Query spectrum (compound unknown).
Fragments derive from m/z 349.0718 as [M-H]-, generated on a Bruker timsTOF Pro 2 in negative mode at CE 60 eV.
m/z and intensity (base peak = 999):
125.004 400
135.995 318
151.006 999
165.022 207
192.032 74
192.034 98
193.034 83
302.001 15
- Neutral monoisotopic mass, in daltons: 350.0782
- Elemental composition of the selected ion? C15H14ClN4O4-
- What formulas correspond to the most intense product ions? 192.034 C9H7ClN3-
- Ion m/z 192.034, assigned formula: C9H7ClN3-
- Which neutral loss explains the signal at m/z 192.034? C6H7NO4
- Best-fit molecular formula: C15H15ClN4O4
- Sum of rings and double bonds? 10
- Structural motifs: carboxylic acid; amide; benzene ring; morpholine; aryl chloride
- Give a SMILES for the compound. Cc1nn(-c2cccc(Cl)c2)nc1C(=O)N1CCOC(C(=O)O)C1
